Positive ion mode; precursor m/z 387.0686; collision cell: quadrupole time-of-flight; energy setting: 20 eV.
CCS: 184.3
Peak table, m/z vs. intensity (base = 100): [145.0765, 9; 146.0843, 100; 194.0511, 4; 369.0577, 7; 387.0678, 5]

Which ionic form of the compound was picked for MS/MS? [M+H]+
State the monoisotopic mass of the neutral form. 386.0604
Which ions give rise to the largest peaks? 369.0577 C18H14ClN4OS+; 146.0843 C9H10N2+; 145.0765 C9H9N2+
Composition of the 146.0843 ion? C9H10N2+
Formula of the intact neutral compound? C18H15ClN4O2S
Calculate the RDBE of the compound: 13
Translate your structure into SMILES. Cc1cccn2cc(CS(=O)Cc3noc(-c4ccc(Cl)cc4)n3)nc12
